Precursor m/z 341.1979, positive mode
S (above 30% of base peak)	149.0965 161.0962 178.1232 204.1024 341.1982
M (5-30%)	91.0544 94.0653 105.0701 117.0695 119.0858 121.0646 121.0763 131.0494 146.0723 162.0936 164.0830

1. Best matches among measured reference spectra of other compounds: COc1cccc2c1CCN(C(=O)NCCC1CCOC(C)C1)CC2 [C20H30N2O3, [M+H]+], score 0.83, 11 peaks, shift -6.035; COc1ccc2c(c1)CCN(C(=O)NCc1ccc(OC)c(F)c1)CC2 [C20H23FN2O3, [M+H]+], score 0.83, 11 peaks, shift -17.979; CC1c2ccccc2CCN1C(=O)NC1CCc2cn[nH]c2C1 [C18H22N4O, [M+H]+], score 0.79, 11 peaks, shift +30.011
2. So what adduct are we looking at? [M+H]+
3. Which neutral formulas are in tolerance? C14H27F3N4S (-0.7 ppm), C19H24N4O2 (+2.1 ppm), C15H30ClFN2O3 (-6.7 ppm); 39 CHNOPSFCl formulas within 10 ppm
4. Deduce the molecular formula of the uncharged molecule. C19H24N4O2
5. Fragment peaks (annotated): 204.1024 C12H14NO2+; 178.1232 C11H16NO+; 161.0962 C11H13O+
6. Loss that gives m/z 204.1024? C7H11N3
7. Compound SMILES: C1Cc2[nH]ncc2CC1NC(=O)N1CCc2cccc(OC)c2CC1
8. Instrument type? Bruker timsTOF Pro 2
9. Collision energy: 20/40/60 eV combined
10. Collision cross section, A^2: 175.9
